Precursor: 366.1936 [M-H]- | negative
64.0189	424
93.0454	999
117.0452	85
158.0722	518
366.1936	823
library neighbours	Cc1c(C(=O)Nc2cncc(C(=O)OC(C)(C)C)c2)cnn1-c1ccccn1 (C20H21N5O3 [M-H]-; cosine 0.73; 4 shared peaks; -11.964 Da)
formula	C20H25N5O2
smiles	Cc1c(C(=O)NC2CCN(C(=O)C3CC3)CC2C)cnn1-c1ccncc1
instrument	Orbitrap ID-X
collision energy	merged NCE 20/30/60
